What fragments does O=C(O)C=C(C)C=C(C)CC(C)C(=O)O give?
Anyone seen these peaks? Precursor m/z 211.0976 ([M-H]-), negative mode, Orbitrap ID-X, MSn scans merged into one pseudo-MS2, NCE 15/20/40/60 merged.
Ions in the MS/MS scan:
167.1076 100 C10H15O2-
111.0451 13 C6H7O2-
211.0971 8 C11H15O4-
149.0971 2 C10H13O-
